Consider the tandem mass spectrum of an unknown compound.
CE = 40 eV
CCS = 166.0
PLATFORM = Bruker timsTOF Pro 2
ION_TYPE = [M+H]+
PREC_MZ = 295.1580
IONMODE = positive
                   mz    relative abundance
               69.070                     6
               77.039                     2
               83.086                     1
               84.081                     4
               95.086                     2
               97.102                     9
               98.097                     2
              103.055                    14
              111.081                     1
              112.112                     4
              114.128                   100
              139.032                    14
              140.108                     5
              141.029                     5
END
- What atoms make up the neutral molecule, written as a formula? C16H23ClN2O
- Structure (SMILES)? CC1CCN(C(=O)NCCc2cccc(Cl)c2)C(C)C1
